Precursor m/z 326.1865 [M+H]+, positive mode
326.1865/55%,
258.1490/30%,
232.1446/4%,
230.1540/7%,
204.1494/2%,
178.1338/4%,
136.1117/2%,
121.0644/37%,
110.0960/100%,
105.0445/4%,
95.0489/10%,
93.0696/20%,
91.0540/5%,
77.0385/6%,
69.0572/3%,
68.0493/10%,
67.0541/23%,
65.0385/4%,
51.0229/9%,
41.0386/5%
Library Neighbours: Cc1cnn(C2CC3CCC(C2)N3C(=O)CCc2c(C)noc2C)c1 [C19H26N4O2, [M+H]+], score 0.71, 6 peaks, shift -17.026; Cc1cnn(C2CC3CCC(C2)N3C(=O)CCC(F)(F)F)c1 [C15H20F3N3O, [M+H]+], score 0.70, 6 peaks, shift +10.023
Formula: C19H23N3O2
Fragments: 258.1490 C16H20NO2+; 121.0644 C8H9O+; 110.0960 C7H12N+; 95.0489 C6H7O+; 93.0696 C7H9+; 68.0493 C4H6N+; 67.0541 C5H7+; 51.0229 C4H3+
Smiles: CC(Oc1ccccc1)C(=O)N1C2CCC1CC(n1cccn1)C2
Instrument: Orbitrap ID-X, MSn scans merged into one pseudo-MS2
Collision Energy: merged NCE 20/30/40/60
